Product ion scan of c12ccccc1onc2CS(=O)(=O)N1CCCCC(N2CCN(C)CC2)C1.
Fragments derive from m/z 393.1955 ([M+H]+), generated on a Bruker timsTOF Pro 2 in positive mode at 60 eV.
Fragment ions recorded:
strong (>30%): 132.045 [C8H6NO+] 77.039 [C6H5+] 104.050 [C7H6N+]
medium (5-30%): 110.097 [C7H12N+] 82.066 [C5H8N+] 102.035 [C7H4N+] 96.082 [C6H10N+] 105.034 81.071 [C6H9+] 79.055 [C6H7+] 98.097 [C6H12N+] 97.090 [C6H11N+] 130.041 101.108 [C5H13N2+]
weak (<5%): 175.088 120.045 [C7H6NO+]
CCS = 185.0
